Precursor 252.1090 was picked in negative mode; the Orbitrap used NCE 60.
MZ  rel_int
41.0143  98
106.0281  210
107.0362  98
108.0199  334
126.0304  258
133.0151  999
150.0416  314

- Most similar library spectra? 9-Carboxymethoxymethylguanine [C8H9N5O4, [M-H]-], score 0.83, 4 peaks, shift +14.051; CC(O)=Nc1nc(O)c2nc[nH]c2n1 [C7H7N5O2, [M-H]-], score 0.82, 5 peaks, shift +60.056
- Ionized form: [M-H]-
- Possible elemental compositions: C9H19NO7 (+0.5 ppm), C10H18ClF2N3 (+2.2 ppm), C10H15N5O3 (-4.8 ppm), C8H14F3N5O (+4.9 ppm); 6 CHNOPSFCl formulas within 5 ppm
- Which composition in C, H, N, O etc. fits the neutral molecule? C10H15N5O3
- Product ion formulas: 150.0416 C5H4N5O-, 133.0151 C5HN4O-, 107.0362 C4H3N4-, 106.0281 C4H2N4-
- Ring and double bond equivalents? 6
- Compound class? Organoheterocyclic compounds / Imidazopyrimidines
- Which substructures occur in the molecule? alcohol, imidazole, pyrimidine
- Structure, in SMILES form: Nc1nc(=O)c2ncn(CC(CO)CCO)c2[nH]1
- What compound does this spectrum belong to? Omaciclovir
